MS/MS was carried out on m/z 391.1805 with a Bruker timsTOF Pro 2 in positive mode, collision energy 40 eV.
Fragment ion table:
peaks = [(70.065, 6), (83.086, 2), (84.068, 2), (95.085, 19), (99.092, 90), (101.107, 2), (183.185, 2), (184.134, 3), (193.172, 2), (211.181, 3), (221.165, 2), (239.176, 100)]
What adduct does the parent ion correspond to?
[M+H]+
Neutral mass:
390.1726
Note: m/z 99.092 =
C5H11N2+
Which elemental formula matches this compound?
C19H26N4O3S
Determine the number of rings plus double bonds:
9
What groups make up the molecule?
amide, alcohol, tertiary amine, piperazine, thiophene
Best-matching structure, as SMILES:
O=C(C(O)C1CCCCC1)N1CCN(Cc2nc(-c3cccs3)no2)CC1
